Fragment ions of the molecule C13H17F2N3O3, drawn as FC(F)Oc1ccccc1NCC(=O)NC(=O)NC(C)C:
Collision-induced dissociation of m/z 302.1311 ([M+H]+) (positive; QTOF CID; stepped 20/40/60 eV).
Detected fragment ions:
152.051 [100] 172.058 [86](C8H8F2NO+) 177.067 [74] 120.045 [47](C7H6NO+)
143.082 [42](C6H11N2O2+) 77.039 [41](C6H5+) 124.056 [39] 132.045 [30]
243.058 [27](C10H9F2N2O3+) 101.035 [25](C3H5N2O2+) 203.045 [21](C10H7N2O3+) 97.045 [19](C6H6F+)
104.050 [17](C7H6N+) 217.079 [12](C9H11F2N2O2+) 91.055 [12]
